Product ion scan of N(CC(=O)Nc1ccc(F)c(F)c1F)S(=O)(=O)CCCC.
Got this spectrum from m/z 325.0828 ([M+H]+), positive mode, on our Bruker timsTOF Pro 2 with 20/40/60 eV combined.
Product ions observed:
{"msms": [[75.9854,0.021],[128.0313,0.025],[138.0530,0.023],[148.0372,0.140],[150.0589,1.000],[152.0560,0.060],[251.0097,0.035]]}
Collision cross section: 171.9
